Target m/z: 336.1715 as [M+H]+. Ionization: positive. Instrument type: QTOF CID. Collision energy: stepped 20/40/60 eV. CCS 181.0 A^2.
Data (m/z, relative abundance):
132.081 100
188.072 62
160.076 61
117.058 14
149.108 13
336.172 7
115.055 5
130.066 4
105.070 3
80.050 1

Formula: C20H21N3O2
Smiles: O=C1CCc2ccccc2N1CC(=O)N1CCCC1c1cccnc1
Name: 1-{2-oxo-2-[2-(pyridin-3-yl)pyrrolidin-1-yl]ethyl}-1,2,3,4-tetrahydroquinolin-2-one
